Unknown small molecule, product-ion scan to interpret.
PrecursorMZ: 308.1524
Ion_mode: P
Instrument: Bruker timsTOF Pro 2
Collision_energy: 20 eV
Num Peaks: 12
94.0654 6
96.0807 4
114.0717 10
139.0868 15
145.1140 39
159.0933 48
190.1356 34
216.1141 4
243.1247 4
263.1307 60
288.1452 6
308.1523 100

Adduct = [M+H]+
Neutral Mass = 307.1445
Precursor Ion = C14H19FN5O2+
Fragments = 263.1307 C13H16FN4O+; 159.0933 C7H12FN2O+; 145.1140 C7H14FN2+
Neutral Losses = CH3NO (formamide (or NH3 + CO)) to 263.1307
Formula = C14H18FN5O2
Rdbe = 8
Smiles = CN(CC1CC(F)CN1CC(N)=O)C(=O)c1cc(C#N)c[nH]1
